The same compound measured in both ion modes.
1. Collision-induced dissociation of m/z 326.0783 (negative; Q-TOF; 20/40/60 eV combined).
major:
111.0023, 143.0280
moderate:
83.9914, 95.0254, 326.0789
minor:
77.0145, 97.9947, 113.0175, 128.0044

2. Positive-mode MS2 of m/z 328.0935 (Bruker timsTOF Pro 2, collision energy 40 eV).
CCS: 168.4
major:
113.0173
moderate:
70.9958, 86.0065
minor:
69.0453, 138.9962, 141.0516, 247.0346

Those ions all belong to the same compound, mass 327.0856 from 326.0783 as [M-H]-; 327.0862 from 328.0935 as [M+H]+.
Question: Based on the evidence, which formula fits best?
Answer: C14H15F2N3O2S
Question: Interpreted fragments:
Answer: from the [M-H]- precursor, 143.0280 C5H7N2OS-, 113.0175 C4H5N2S-, 111.0023 C4H3N2S-, 83.9914 C3H2NS-
Question: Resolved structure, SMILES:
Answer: O=C(NCCc1ccc(F)c(F)c1)Nc1nc(COC)cs1
